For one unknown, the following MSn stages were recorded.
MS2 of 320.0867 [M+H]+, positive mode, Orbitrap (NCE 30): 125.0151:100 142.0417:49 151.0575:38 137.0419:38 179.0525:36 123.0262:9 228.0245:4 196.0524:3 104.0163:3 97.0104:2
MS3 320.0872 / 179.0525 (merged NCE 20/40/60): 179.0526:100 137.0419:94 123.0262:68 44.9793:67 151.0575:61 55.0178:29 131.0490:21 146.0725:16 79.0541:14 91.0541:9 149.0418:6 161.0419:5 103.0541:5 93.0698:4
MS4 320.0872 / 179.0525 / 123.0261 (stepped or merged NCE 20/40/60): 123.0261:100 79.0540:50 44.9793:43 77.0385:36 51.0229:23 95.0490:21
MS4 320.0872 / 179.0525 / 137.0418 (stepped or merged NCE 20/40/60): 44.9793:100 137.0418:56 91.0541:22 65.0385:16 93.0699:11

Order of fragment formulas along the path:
C17H19ClNOS+, minus C7H8ClN gives C10H11OS+, minus C3H4O gives C7H7S+
C17H19ClNOS+, minus C7H8ClN gives C10H11OS+, minus C2H2O gives C8H9S+
Q: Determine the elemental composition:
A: C17H18ClNOS
Q: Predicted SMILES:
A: Cc1ccc(SCCC(=O)NCc2ccccc2Cl)cc1
